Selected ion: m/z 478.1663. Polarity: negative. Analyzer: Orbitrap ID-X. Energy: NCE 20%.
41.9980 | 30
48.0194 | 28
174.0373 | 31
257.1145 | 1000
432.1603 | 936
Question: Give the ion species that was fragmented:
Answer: [M+HCOO]-
Question: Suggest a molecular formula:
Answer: C22H23N7OS
Question: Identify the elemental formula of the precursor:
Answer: C23H24N7O3S-
Question: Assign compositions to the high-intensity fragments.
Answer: 432.1603 C22H22N7OS-; 257.1145 C12H13N6O-; 41.9980 CNO-
Question: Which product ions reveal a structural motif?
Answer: 41.9980 = cyanate
Question: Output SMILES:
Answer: Cc1cc(C)n(-c2cc(NCCNC(=O)c3sc(-c4ccccc4)nc3C)ncn2)n1
